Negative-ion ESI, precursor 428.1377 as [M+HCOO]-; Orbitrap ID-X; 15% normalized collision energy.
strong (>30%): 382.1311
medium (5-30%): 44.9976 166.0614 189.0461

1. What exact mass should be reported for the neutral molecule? 383.1394
2. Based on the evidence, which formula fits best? C19H18FN5O3
3. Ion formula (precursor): C20H19FN5O5-
4. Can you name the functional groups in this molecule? amide, benzene ring, pyrimidine, aryl fluoride
5. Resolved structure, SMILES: n1(CCNC(=O)Cn2cnc(C)cc2=O)nc(-c2ccc(F)cc2)ccc1=O
